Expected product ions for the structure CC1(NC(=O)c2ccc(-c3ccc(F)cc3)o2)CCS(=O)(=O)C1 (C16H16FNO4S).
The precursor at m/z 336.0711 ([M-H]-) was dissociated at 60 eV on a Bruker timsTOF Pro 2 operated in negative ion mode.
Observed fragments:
strong (>30%): 63.963 78.986
weak (<5%): 141.035 161.040
Ion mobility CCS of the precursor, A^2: 181.2
